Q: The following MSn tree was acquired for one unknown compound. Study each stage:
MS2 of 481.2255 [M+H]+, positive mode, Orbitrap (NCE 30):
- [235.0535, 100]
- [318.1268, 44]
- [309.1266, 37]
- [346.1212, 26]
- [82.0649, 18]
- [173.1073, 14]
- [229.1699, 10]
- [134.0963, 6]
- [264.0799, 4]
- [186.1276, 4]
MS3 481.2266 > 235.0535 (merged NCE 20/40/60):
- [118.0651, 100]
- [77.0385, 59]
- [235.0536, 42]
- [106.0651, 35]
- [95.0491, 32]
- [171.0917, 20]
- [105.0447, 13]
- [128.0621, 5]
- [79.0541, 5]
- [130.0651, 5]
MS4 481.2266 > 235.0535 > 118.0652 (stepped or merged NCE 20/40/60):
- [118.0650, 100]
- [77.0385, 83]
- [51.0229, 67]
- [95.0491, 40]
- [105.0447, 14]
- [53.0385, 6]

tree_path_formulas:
C26H33N4O3S+ -(C15H22N2O)-> C11H11N2O2S+ -(C3H3NO2S)-> C8H8N+
{"formula": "C26H32N4O3S", "smiles": "Cc1cc(C)c(NC(=O)C2CCN(S(=O)(=O)c3c(C)nn(-c4ccccc4)c3C)CC2)c(C)c1", "name": "1-[(3,5-DIMETHYL-1-PHENYL-1H-PYRAZOL-4-YL)SULFONYL]-N-(2,4,6-TRIMETHYLPHENYL)PIPERIDINE-4-CARBOXAMIDE"}
